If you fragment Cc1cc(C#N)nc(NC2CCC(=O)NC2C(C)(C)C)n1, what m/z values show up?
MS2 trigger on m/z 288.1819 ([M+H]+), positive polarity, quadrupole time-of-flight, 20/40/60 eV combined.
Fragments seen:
major, >30%: [288.183,201.078,173.083,135.067,98.061]
moderate, 5-30%: [271.156,215.093,154.123,118.041,109.102,91.029,84.045]
minor, <5%: [270.172,200.094,147.068,146.072,137.097,108.056,95.086,93.045]
CCS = 168.5
